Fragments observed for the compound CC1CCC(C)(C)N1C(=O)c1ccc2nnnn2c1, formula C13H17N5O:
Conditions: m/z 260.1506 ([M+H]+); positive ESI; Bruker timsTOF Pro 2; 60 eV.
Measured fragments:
- medium, 5 to 30%: 112.112 / 79.054 / 94.028 / 93.072
- strong, over 30%: 92.037 / 95.086 / 81.046 / 107.061 / 119.025 / 120.032 / 130.065
